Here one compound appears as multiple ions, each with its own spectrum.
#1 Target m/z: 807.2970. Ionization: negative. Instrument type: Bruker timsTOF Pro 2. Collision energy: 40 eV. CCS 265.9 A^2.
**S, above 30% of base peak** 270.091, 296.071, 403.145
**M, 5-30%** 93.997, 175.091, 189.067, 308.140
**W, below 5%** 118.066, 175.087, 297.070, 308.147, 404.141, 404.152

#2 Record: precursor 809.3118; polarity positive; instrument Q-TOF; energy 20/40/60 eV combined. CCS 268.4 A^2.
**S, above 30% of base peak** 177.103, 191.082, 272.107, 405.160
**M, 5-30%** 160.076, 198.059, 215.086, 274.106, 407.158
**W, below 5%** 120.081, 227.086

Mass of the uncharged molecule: 404.1521 from 807.2970 as [2M-H]-, 404.1523 from 809.3118 as [2M+H]+.
Which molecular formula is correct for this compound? C19H24N4O4S. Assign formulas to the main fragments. from the [2M-H]- precursor, 403.145 C19H23N4O4S-, 296.071 C12H14N3O4S-, 270.091 C11H16N3O3S-, 189.067 C10H9N2O2-, 93.997 CH4NO2S-. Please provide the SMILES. c1(CNC(=O)NCC(=O)NCc2ccc(CS(=O)(=O)NC)cc2)ccccc1.
